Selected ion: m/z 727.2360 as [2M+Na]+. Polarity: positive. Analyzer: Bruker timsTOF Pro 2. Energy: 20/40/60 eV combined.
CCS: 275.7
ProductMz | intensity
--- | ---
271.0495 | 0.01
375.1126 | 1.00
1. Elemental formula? C20H17FN2O3
2. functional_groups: ester; benzene ring; aryl fluoride
3. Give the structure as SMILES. Cc1cc(=O)c(C(=O)OCCc2ccccc2)nn1-c1ccccc1F
